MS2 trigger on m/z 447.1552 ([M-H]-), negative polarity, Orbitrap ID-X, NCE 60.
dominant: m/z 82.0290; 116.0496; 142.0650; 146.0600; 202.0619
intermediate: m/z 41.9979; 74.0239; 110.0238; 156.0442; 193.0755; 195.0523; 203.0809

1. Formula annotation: C25H24N2O6
2. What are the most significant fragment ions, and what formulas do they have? 203.0809 C11H11N2O2-; 202.0619 C12H10O3-; 142.0650 C10H8N-; 116.0496 C8H6N-; 110.0238 C5H4NO2-; 82.0290 C4H4NO-; 74.0239 C2H4NO2-; 41.9979 CNO-
3. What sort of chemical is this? Carboxylic acids and derivatives
4. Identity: EiM07-29535
5. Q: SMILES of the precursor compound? COc1cc(C)cc2oc(=O)c(CC(=O)NC(Cc3c[nH]c4ccccc34)C(=O)O)c(C)c12
